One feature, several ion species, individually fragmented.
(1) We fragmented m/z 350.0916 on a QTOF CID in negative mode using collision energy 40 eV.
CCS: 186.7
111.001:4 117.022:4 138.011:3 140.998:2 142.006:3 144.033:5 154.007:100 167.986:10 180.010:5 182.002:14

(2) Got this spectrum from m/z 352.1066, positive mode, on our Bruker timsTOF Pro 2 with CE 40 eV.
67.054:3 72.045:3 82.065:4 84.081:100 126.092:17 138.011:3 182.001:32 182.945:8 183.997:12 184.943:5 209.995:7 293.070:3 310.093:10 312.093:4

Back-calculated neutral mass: 351.0989 from 350.0916 as [M-H]-; 351.0993 from 352.1066 as [M+H]+.
Chemical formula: C16H18ClN3O4. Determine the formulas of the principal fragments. from the [M-H]- precursor, 182.002 C8H5ClNO2-, 167.986 C7H3ClNO2-, 154.007 C7H5ClNO-, 142.006 C6H5ClNO-, 138.011 C7H5ClN-. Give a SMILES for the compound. CC(=O)N1CCC(NC(=O)Cn2c(=O)oc3cc(Cl)ccc32)CC1.
